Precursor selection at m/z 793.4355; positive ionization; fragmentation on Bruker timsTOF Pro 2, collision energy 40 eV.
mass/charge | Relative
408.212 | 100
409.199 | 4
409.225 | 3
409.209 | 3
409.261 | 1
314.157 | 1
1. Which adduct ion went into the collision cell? [2M+Na]+
2. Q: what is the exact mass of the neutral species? 385.2226
3. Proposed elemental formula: C19H27N7O2
